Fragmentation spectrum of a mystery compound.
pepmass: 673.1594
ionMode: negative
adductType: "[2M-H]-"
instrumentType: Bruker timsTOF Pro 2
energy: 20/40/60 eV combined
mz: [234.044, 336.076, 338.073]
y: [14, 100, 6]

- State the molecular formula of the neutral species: C15H16ClN3O4
- Tentative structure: Cc1nn(-c2ccc(Cl)cc2)cc1C(=O)NCCC(O)C(=O)O
